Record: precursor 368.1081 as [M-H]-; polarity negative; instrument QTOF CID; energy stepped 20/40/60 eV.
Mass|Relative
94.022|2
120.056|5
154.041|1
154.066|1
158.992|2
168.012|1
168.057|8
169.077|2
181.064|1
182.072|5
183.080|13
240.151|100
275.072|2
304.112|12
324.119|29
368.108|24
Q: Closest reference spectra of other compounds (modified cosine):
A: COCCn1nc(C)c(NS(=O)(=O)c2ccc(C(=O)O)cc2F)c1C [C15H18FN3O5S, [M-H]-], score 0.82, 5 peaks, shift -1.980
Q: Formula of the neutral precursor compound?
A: C16H20FN3O4S
Q: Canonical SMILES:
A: CCc1c(NS(=O)(=O)c2ccc(C(=O)O)cc2F)cnn1CC(C)C
